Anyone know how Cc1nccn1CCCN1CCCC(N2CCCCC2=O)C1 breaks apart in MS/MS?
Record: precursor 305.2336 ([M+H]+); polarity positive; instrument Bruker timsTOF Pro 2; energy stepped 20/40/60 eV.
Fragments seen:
223.181:100[C13H23N2O+] 305.234:88[C17H29N4O+] 96.081:67[C6H10N+] 124.112:16[C8H14N+] 195.150:14[C11H19N2O+] 166.123:7[C10H16NO+] 138.128:6[C9H16N+] 70.065:5[C4H8N+] 82.065:4[C5H8N+] 140.107:3[C8H14NO+] 100.076:3[C5H10NO+] 94.065:2[C6H8N+] 84.081:2[C5H10N+] 98.097:2[C6H12N+] 112.076:2[C6H10NO+] 68.050:2[C4H6N+]
Ion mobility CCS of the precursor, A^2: 167.3
